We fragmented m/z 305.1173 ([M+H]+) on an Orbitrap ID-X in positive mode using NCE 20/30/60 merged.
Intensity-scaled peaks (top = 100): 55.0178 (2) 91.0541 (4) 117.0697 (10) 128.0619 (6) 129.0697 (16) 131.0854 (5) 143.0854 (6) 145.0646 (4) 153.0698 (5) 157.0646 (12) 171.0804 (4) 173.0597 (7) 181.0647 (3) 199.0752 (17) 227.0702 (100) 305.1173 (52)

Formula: C20H16O3
Smiles: O=c1oc2c(c(O)c1Cc1ccccc1)-c1ccccc1CC2
Name: 2-benzyl-1-hydroxy-5,6-dihydro-3H-benzo[f]chromen-3-one
